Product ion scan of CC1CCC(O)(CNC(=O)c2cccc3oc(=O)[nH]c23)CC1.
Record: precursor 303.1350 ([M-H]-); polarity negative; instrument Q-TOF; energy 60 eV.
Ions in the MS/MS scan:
m/z	Height	assignment
90.0349	1.00	C6H4N-
91.0189	0.24
106.0058	0.08
133.0168	0.20	C7H3NO2-
134.0245	0.84	C7H4NO2-
147.0323	0.02
159.0209	0.02	C8H3N2O2-
161.0351	0.03	C8H5N2O2-
190.0371	0.02	C9H6N2O3-
